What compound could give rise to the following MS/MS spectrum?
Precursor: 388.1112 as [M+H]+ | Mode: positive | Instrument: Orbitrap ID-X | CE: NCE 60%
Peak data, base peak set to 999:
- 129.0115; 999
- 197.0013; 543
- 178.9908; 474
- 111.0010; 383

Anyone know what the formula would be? C22H17N3O2S. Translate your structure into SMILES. O=C(c1cnc2sccn2c1=O)N1Cc2ccccc2C(c2ccccc2)C1.
